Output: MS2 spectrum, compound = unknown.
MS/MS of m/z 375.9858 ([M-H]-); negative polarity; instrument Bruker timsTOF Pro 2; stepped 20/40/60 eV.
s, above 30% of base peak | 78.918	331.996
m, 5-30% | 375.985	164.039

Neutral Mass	376.9933
Neutral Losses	CO2 (carbon dioxide) to 331.996
Formula	C13H16BrNO5S
Groups	carboxylic acid, sulfonamide, benzene ring, aryl bromide
Smiles	Cc1c(C(=O)O)cc(Br)cc1S(=O)(=O)NCC1CCCO1
